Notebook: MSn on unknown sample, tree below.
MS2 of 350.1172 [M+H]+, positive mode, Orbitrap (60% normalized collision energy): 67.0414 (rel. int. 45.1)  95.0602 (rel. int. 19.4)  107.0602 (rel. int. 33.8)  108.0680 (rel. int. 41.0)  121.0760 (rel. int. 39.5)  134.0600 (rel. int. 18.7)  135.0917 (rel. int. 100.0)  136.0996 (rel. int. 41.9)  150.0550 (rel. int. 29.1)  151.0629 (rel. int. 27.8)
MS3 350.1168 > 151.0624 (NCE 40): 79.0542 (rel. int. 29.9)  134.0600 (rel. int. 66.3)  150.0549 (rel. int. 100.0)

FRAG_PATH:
C16H20N3O4S+ -(C8H11N2O2S)-> C8H9NO2+
Best-fit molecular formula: C16H19N3O4S
Top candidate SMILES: n1(C)nc2c(c1S(=O)(=O)N(C)c1ccc(C(=O)O)cc1)CCCC2
